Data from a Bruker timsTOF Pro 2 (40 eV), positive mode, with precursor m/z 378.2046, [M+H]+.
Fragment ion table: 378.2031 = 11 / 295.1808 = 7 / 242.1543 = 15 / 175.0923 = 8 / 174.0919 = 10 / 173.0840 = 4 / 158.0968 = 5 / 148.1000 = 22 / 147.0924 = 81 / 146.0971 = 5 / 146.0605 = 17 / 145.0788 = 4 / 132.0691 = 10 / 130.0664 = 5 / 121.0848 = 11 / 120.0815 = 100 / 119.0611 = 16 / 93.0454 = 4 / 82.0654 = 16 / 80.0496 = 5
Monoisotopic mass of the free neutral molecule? 377.1964. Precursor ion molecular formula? C20H24N7O+. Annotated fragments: 242.1543 C16H20NO+; 148.1000 C9H12N2+; 147.0924 C9H11N2+; 146.0605 C9H8NO+; 132.0691 C8H8N2+; 120.0815 C8H10N+; 119.0611 C7H7N2+; 82.0654 C5H8N+. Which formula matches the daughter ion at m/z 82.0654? C5H8N+. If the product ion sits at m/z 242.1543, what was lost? C4H4N6. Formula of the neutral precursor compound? C20H23N7O. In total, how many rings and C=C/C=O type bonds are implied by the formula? 13. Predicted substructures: amide; aniline nitrogen; benzene ring; piperidine. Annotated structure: Cc1cccc2c1N(C(=O)C1CCN(c3ccc4nnnn4n3)CC1)CCC2.
